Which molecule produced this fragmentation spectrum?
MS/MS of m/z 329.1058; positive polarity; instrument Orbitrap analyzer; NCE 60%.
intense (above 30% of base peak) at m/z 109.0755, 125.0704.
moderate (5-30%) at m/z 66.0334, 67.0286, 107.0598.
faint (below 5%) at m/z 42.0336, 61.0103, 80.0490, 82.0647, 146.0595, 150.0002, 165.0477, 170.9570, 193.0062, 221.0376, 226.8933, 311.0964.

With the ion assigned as [M+H]+, the free molecule has mass 329.1058 - 1.0073 = 328.0985.
Accurate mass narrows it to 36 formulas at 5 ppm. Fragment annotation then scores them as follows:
C9H13FN10OS +2.0 ppm, 96%
C17H17N2O3P +2.6 ppm, 95%
C16H16N4O2S -2.7 ppm, 98%
C8H18ClFN8OS -3.5 ppm, 96%
Formula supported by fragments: C16H16N4O2S, -2.7 ppm, RDBE 11.
Fragment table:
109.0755 C6H9N2+, loss of C10H8N2O2S
107.0598 C6H7N2+, loss of C10H10N2O2S
Structural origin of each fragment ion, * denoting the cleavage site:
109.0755 *c1nc(C)cc(C)n1
107.0598 *c1nc(C)cc(C)n1
Best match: CCOc1ccc2nc(NC(=O)c3nc(C)cc(C)n3)sc2c1 [C16H16N4O2S]
